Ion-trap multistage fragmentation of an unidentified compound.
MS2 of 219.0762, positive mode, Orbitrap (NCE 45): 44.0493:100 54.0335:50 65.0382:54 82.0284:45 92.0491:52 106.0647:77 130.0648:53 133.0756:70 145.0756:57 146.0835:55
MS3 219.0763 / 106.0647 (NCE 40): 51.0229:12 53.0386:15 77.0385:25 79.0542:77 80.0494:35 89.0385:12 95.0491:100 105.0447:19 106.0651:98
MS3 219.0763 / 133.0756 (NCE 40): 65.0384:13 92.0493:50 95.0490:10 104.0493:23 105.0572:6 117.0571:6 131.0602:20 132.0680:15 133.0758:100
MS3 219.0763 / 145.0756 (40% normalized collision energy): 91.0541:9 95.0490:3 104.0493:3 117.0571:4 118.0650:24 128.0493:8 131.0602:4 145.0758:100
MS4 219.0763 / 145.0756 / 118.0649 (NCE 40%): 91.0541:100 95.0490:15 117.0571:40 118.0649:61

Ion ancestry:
C11H11N2O3+, minus C4H3NO3 gives C7H8N+
C11H11N2O3+, minus C3H2O3 gives C8H9N2+
C11H11N2O3+, minus C2H2O3 gives C9H9N2+, minus CHN gives C8H8N+
ADDUCT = [M+H]+
FORMULA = C11H10N2O3
SMILES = CC1=NN(c2ccc(C(=O)O)cc2)C(=O)C1
